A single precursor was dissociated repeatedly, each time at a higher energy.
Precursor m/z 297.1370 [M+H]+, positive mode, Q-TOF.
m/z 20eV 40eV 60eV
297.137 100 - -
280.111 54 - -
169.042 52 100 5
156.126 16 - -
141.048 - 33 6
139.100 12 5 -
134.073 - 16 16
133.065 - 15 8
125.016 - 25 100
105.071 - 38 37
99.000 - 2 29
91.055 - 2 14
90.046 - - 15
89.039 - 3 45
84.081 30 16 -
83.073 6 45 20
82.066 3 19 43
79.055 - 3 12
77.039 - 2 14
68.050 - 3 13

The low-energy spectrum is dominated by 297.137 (C15H22ClN2O2+), the high-energy spectrum by 125.016 (C7H6Cl+).
Label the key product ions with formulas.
280.111 C15H19ClNO2+; 169.042 C9H10ClO+; 156.126 C8H16N2O+; 141.048 C8H10Cl+; 139.100 C8H13NO+; 133.065 C9H9O+; 125.016 C7H6Cl+; 105.071 C8H9+
What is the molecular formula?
C15H21ClN2O2
Candidate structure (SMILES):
Cc1ccc(Cl)c(OC(C)C(=O)N2CCC(N)CC2)c1
